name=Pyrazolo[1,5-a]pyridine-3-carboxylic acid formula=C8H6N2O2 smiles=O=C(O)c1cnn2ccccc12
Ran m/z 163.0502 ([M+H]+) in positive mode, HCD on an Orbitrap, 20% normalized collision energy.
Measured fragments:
mzs: [45.0333, 85.0292, 119.0602, 135.0552, 145.0396, 146.0236, 163.0502]
intensities: [3, 7, 21, 4, 31, 6, 100]
